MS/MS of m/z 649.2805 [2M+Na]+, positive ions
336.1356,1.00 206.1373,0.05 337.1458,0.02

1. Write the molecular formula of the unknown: C14H23N3O3S
2. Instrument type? Bruker timsTOF Pro 2
3. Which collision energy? stepped 20/40/60 eV
4. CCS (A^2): 239.3
